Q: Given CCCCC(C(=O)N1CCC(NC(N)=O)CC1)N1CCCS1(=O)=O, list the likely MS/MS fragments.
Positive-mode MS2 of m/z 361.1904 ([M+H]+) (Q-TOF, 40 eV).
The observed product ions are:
BIG PEAKS: 134.027; 190.090
MID-SIZE PEAKS: 189.063; 192.088
SMALL PEAKS: 98.096; 122.028; 126.128
CCS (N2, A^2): 179.6
